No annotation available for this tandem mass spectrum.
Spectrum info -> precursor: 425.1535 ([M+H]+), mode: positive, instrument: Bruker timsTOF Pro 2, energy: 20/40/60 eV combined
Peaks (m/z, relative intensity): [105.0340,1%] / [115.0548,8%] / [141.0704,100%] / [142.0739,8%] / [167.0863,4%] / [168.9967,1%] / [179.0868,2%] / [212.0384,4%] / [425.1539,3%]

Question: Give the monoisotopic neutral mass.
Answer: 424.1457
Question: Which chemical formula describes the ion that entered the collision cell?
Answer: C23H25N2O4S+
Question: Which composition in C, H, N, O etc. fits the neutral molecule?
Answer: C23H24N2O4S
Question: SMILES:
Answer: c12ccccc1cccc2COC1CN(C(=O)c2cccc(S(=O)(=O)NCC)c2)C1
Question: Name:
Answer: N-ethyl-3-{3-[(naphthalen-1-yl)methoxy]azetidine-1-carbonyl}benzene-1-sulfonamide
